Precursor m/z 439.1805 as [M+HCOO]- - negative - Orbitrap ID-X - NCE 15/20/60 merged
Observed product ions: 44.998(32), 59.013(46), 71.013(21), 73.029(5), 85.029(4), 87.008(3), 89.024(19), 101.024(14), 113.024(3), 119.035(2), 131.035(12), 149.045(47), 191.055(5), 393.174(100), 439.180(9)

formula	C17H30O10
class	Lipids and lipid-like molecules > Fatty Acyls > Fatty acyl glycosides
smiles	CCC=CCCOC1OC(COC2OCC(O)C(O)C2O)C(O)C(O)C1O
name	(Z)-3-Hexenylvicianoside
